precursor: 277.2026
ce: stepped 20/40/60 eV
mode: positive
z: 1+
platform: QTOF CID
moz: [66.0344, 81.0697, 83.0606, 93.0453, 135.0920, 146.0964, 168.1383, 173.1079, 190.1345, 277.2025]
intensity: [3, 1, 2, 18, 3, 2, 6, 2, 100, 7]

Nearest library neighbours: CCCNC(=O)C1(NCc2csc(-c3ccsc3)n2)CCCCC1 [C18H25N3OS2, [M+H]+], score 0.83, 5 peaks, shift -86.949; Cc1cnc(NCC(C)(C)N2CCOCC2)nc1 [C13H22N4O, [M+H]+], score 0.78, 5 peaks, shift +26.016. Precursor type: [M+H]+. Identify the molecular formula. C15H24N4O. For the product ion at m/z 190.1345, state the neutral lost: C4H9NO. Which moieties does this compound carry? amide; secondary amine; pyrimidine. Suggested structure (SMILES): CCCNC(=O)C1(NCc2cncnc2)CCCCC1.
